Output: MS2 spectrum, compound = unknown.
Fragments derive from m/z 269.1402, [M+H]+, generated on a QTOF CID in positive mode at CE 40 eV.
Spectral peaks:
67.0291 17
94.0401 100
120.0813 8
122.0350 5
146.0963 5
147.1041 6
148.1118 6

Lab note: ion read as [M+H]+, so M = 269.1402 - 1.0073 = 268.1329 Da.
Mass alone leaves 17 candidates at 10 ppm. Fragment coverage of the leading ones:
C15H16N4O +1.9 ppm, 94%
C12H17FN4O2 -2.4 ppm, 94%
C13H21N2O2P -4.3 ppm, 29%
C14H21ClN2O -4.9 ppm, 23%
C8H13FN10 +7.7 ppm, 91%
Rather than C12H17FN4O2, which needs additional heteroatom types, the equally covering C15H16N4O is selected (+1.9 ppm, RDBE 10).
How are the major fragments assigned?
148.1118 C10H14N+, loss of C5H3N3O
147.1041 C10H13N+, loss of C5H4N3O
122.0350 C5H4N3O+, loss of C10H13N
120.0813 C8H10N+, loss of C7H7N3O
94.0401 C4H4N3+, loss of C11H13NO
The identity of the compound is Cc1ccc2c(c1)N(C(=O)c1nccnc1N)CCC2, formula C15H16N4O.
